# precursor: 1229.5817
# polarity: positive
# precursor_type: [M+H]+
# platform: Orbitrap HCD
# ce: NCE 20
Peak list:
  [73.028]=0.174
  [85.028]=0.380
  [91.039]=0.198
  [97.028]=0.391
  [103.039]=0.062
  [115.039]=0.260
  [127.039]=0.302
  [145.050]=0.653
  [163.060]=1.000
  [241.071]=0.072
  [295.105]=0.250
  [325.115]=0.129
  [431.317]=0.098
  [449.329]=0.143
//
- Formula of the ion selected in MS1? C56H93O29+
- Precursor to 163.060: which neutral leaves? C50H82O24
- Write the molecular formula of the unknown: C56H92O29
- Class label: Steroidal glycosides
- Which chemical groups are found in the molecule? alcohol, glycoside, steroid-type tetracycle
- Name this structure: Digitonin
- SMILES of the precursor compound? CC1CCC2(OC1)OC1C(O)C3C4CCC5CC(OC6OC(CO)C(OC7OC(CO)C(O)C(OC8OCC(O)C(O)C8O)C7OC7OC(CO)C(O)C(OC8OC(CO)C(O)C(O)C8O)C7O)C(O)C6O)C(O)CC5(C)C4CCC3(C)C1C2C
- Family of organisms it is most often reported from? Plantaginaceae
